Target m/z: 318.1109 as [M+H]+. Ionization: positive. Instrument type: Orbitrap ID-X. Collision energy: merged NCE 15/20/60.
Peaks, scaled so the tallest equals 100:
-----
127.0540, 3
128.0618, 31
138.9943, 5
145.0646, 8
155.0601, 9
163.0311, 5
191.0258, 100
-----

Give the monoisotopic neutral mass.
317.1043
What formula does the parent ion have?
C15H17ClN5O+
Top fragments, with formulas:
191.0258 C11H8ClO+, 163.0311 C10H8Cl+, 145.0646 C10H9O+, 128.0618 C10H8+
Assign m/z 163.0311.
C10H8Cl+
Provide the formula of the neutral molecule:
C15H16ClN5O
Structure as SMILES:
CCCn1nnnc1NCc1ccc(-c2ccccc2Cl)o1
Molecule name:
N-{[5-(2-chlorophenyl)furan-2-yl]methyl}-1-propyl-1H-tetrazol-5-amine
